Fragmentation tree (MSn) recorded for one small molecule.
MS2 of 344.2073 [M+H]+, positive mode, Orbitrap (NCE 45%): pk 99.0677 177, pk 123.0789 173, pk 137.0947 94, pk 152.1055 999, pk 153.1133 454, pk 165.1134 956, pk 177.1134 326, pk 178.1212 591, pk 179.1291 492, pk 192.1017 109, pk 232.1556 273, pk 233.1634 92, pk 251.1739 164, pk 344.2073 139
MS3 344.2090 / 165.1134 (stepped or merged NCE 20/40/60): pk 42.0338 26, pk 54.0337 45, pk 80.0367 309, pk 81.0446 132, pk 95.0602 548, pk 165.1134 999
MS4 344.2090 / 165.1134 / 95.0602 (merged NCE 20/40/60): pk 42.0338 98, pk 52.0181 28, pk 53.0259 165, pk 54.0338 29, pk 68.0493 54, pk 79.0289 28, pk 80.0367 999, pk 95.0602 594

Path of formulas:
C18H26N5O2+, minus C10H13NO2 gives C8H13N4+, minus C3H6N2 gives C5H7N2+
Formula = C18H25N5O2
Smiles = c1cccc(OC(C)C(=O)NCCNc2cc(N(C)C)nc(C)n2)c1
